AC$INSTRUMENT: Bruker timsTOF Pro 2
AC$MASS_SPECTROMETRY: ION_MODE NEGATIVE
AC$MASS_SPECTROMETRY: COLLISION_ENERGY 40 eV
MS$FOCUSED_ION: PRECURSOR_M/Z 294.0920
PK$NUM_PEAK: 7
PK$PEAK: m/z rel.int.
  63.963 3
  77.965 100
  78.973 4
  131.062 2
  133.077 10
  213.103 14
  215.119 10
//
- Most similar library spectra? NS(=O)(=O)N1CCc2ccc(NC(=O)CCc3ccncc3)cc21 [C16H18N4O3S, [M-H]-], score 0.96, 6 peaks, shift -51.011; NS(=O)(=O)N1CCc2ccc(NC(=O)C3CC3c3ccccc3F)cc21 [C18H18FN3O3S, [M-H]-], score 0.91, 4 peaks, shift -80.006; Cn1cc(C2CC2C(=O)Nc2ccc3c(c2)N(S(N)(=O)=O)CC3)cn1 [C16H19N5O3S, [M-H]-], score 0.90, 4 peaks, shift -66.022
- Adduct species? [M-H]-
- Elemental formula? C13H17N3O3S
- Degree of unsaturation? 7
- Detected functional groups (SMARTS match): amide, aniline nitrogen, sulfonamide, benzene ring
- Name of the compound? 2-methyl-N-(1-sulfamoyl-2,3-dihydro-1H-indol-6-yl)cyclopropane-1-carboxamide
- What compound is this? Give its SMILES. CC1CC1C(=O)Nc1ccc2c(c1)N(S(N)(=O)=O)CC2
